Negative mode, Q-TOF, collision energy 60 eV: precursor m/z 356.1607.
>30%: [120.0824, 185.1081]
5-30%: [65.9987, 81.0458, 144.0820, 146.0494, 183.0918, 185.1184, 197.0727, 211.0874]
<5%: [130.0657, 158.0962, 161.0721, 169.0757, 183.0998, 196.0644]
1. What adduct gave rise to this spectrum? [M-H]-
2. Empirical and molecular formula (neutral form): C19H23N3O4
3. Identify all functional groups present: carboxylic acid; amide; benzene ring; morpholine; pyrazole
4. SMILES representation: c1cc(C)cc(-n2ncc(C(=O)N3CCOC(CC(=O)O)C3)c2C)c1C
